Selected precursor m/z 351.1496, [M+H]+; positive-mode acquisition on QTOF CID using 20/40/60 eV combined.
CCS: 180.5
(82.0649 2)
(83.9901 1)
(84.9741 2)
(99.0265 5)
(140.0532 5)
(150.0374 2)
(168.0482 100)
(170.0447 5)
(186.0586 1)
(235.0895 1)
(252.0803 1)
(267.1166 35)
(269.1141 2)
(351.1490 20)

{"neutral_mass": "350.1413", "candidate_formulas": "C11H25F2N2O6P (+1.4 ppm), C21H19FN2O2 (-2.1 ppm), C16H22N4O3S (+3.0 ppm), C13H26N4O3S2 (-6.6 ppm); 70 CHNOPSFCl formulas within 10 ppm", "formula": "C16H22N4O3S", "precursor_ion": "C16H23N4O3S+", "groups": "amide, methoxy, pyrrolidine, thiazole", "smiles": "COC1CC(c2nnc(C)o2)N(C(=O)c2csc(CC(C)C)n2)C1", "name": "2-[(2R,4R)-4-methoxy-1-[2-(2-methylpropyl)-1,3-thiazole-4-carbonyl]pyrrolidin-2-yl]-5-methyl-1,3,4-oxadiazole"}
